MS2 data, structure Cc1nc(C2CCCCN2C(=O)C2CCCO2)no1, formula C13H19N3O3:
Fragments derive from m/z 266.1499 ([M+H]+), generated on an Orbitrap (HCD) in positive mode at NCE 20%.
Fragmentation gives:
71.0491 [54] 84.0807 [100] 154.0974 [2] 154.1225 [5] 168.1130 [97] 182.1175 [48] 224.1394 [2] 238.1548 [3] 266.1499 [32]
